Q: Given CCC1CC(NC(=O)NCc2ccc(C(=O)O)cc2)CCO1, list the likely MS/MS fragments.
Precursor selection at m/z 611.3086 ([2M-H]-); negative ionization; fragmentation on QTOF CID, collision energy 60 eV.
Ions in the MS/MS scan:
INTENSE [above 30% of base peak]:
149.072 [C8H9N2O-] / 261.161 [C15H21N2O2-] / 305.151 [C16H21N2O4-]
MODERATE [5-30%]:
98.098 [C6H12N-] / 104.051 [C7H6N-] / 150.056 [C8H8NO2-] / 171.114 [C8H15N2O2-]
FAINT [below 5%]:
96.045 [C5H6NO-] / 124.077 [C7H10NO-] / 132.045 [C8H6NO-]
